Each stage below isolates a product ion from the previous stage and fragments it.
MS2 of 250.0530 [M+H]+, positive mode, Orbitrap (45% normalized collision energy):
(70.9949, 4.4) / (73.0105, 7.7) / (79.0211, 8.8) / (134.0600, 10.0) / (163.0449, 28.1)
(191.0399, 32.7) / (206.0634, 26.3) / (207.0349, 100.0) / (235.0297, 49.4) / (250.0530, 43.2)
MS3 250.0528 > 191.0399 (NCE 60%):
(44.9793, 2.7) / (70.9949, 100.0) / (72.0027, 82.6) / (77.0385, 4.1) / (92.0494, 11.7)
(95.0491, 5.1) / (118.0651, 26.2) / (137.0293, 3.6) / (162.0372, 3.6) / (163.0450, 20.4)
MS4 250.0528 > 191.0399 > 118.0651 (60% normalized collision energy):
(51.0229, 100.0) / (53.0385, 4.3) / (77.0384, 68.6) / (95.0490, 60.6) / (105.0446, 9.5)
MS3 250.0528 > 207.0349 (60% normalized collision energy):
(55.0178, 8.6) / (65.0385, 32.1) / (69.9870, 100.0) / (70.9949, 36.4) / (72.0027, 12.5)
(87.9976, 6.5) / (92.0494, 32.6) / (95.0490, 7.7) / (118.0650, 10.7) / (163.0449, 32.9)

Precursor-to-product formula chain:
C12H12NO3S+ -(C2H3O2)-> C10H9NOS+
C12H12NO3S+ -(C2H3O)-> C10H9NO2S+
Neutral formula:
C12H11NO3S
Compound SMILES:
COc1ccc(-c2nc(C)c(C(=O)O)s2)cc1
